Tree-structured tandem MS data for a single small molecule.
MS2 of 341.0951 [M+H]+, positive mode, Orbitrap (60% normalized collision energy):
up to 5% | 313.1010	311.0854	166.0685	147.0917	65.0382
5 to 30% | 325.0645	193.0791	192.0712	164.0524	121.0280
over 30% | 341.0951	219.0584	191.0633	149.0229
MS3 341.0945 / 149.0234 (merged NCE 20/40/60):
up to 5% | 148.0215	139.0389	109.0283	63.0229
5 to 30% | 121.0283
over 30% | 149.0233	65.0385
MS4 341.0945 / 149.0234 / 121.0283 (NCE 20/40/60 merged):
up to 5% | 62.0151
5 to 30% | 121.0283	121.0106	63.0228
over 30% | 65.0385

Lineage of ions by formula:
C18H17N2O3S+, minus C10H12N2S gives C8H5O3+, minus CO gives C7H5O2+
Question: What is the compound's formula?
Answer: C18H16N2O3S
Question: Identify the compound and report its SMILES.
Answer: Cc1nc2sc(C(=O)c3ccc4c(c3)OCO4)c(N)c2c(C)c1C
